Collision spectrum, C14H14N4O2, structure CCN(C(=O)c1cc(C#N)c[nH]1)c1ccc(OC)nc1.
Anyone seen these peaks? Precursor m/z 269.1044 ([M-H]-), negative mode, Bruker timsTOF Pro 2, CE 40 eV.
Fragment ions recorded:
mz: 91.0303, 121.0408, 90.0224, 183.0435, 136.0644, 182.0361, 156.0327, 224.0340, 109.0171, 108.0331, 225.0409, 195.0675, 226.0499, 155.0490, 118.0171, 198.0670, 253.0738, 154.0411, 182.0602, 119.0246
rel_int: 100, 49, 19, 16, 14, 11, 8, 7, 7, 6, 6, 6, 5, 4, 4, 3, 3, 2, 2, 2
ann: C5H3N2-, C6H5N2O-, C5H2N2-, -, C7H8N2O-, -, -, C11H4N4O2-, -, -, C11H5N4O2-, C11H7N4-, C11H6N4O2-, -, C6H2N2O-, C11H8N3O-, C13H9N4O2-, -, -, C6H3N2O-
CCS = 164.9
